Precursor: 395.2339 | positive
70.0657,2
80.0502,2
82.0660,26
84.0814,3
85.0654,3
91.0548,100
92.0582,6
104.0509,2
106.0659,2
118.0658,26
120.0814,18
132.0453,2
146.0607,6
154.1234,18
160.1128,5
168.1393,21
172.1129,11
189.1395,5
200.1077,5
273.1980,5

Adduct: [M+H]+
Neutral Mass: 394.2256
Formula: C24H30N2O3
Rdbe: 11
Groups: amide; benzene ring; piperidine
Smiles: CCCCC(=O)NC1CCN(C(=O)C(Oc2ccccc2)c2ccccc2)CC1
Instrument: Bruker timsTOF Pro 2
Collision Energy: 60 eV
Ccs: 196.9
